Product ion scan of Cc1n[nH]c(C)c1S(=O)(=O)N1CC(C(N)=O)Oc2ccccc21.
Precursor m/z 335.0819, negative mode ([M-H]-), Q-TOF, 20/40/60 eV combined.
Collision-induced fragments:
MZ,Rel. Int.,ion
94.0538,0.527,C5H6N2-
110.0483,0.126,
158.0157,1.000,C5H6N2O2S-
160.0117,0.021,
335.0823,0.852,C14H15N4O4S-
CCS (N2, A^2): 165.6
